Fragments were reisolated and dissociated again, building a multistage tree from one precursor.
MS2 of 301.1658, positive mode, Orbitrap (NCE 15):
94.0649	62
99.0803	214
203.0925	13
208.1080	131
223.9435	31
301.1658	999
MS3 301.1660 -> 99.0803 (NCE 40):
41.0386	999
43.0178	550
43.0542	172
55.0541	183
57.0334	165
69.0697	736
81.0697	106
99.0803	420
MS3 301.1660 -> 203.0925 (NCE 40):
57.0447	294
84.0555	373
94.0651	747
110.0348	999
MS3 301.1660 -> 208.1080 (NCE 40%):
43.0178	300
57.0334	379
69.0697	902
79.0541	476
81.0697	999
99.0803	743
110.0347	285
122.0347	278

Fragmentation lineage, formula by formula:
C16H21N4O2+ -(C10H10N4O)-> C6H11O+
C16H21N4O2+ -(C6H10O)-> C10H11N4O+
C16H21N4O2+ -(C6H7N)-> C10H14N3O2+
adduct	[M+H]+
formula	C16H20N4O2
smiles	O=C(Nc1ccccc1)Nc1cnn(CC2CCOCC2)c1
